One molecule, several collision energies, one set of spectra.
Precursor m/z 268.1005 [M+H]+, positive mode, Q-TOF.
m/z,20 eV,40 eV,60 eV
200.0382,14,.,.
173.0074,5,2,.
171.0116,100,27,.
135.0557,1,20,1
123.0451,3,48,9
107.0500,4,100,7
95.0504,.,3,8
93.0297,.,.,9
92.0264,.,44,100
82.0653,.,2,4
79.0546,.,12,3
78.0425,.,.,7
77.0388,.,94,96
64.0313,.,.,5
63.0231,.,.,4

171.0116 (C7H7O3S+) dominates at low energy and 92.0264 (C6H4O+) at high energy.
Formula: C13H17NO3S
Smiles: O=S(=O)(c1ccc(OC)cc1)N1CC=C(C)CC1
Name: 1-(4-methoxybenzenesulfonyl)-4-methyl-1,2,3,6-tetrahydropyridine
